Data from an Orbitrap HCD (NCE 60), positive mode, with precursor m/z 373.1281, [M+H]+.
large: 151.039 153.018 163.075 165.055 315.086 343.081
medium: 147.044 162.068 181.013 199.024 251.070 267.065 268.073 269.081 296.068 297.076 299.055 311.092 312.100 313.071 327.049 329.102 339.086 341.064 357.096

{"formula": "C20H20O7", "precursor_ion": "C20H21O7+", "class": "Phenylpropanoids and polyketides > Flavonoids > O-methylated flavonoids", "np_class": "Shikimates and Phenylpropanoids / Flavonoids", "name": "Sinensetin", "smiles": "COc1ccc(-c2cc(=O)c3c(OC)c(OC)c(OC)cc3o2)cc1OC", "reported_from": "Citrus reticulata, Citrus deliciosa, Orthosiphon grandiflorus, Orthosiphon aristatus, among others"}
